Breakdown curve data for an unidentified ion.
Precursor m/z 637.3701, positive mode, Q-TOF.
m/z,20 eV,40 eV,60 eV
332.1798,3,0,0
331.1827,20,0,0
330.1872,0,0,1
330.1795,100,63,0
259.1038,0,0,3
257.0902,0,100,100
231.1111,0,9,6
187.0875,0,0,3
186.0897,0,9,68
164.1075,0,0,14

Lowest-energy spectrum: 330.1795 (C16H25N3NaO3+) on top. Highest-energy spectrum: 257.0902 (C12H14N2NaO3+) on top.
{"adduct": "[2M+Na]+", "formula": "C16H25N3O3", "smiles": "c1(OCC)ccccc1NC(C)C(=O)NC(=O)NC(C)(C)C"}
